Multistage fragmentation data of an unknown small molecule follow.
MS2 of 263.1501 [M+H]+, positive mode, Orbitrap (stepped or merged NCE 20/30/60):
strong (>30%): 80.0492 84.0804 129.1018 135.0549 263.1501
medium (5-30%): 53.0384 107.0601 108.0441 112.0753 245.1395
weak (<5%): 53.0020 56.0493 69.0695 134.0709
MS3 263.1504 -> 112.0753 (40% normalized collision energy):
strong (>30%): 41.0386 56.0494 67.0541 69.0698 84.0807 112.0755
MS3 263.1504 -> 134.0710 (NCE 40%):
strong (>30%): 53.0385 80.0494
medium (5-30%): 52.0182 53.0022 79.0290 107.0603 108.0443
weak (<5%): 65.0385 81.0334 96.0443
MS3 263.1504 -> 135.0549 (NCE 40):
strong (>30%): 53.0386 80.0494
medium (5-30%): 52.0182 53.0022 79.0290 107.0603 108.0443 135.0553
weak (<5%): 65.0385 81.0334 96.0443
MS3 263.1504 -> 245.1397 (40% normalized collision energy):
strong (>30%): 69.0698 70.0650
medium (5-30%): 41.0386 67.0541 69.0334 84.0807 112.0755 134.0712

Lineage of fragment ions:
C13H19N4O2+ -(C7H9N3O)-> C6H10NO+
C13H19N4O2+ -(C6H11NO2)-> C7H8N3+
C13H19N4O2+ -(C6H12N2O)-> C7H7N2O+
C13H19N4O2+ -(H2O)-> C13H17N4O+
Q: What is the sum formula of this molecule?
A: C13H18N4O2
Q: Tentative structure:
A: CCc1ncncc1C(=O)NC1CCCCNC1=O
